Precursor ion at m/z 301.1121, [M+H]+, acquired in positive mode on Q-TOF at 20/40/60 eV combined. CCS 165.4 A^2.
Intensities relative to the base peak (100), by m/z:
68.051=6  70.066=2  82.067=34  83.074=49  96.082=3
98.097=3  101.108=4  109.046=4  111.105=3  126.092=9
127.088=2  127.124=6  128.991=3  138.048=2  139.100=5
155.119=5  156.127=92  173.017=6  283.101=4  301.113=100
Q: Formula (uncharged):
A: C14H18ClFN2O2
Q: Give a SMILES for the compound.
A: CC(Oc1ccc(F)cc1Cl)C(=O)N1CCC(CN)C1
Q: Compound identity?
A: 1-[3-(aminomethyl)pyrrolidin-1-yl]-2-(2-chloro-4-fluorophenoxy)propan-1-one
